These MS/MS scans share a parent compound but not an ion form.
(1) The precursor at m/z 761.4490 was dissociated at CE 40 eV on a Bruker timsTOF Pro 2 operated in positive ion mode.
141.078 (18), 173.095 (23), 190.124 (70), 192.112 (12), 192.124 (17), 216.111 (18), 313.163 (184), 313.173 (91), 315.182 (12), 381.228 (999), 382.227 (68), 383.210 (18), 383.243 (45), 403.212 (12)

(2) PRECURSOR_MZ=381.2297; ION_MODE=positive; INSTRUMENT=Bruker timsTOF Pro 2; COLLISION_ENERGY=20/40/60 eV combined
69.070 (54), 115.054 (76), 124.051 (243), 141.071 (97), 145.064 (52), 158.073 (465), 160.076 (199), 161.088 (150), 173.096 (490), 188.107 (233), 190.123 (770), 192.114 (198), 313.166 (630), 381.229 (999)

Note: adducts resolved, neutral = 380.2209 from 761.4490 as [2M+H]+, 380.2224 from 381.2297 as [M+H]+.
Formula: C22H28N4O2
Write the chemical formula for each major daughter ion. from the [2M+H]+ precursor, 381.228 C22H29N4O2+; 190.124 C12H16NO+
Structure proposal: COc1ccc2c(c1)C1(CC1)CN(C(=O)Nc1cc(C)n(C(C)C3CC3)n1)C2
